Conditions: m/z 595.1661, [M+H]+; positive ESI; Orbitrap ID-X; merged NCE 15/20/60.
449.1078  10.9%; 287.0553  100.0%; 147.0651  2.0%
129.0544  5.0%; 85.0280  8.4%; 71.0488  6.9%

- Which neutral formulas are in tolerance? C27H30O15 (+0.6 ppm), C24H31ClN8O4S2 (-1.7 ppm), C21H40ClN2O9PS2 (-2.2 ppm); 449 CHNOPSFCl formulas within 5 ppm
- Top-ranked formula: C27H30O15
- Assign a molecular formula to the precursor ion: C27H31O15+
- Fragment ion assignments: 449.1078 C21H21O11+, 287.0553 C15H11O6+, 85.0280 C4H5O2+
- SMILES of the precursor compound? O(CC1OC(Oc2c(-c3ccc(O)cc3)oc3cc(O)cc(O)c3c2=O)C(O)C(O)C1O)C1OC(C)C(O)C(O)C1O
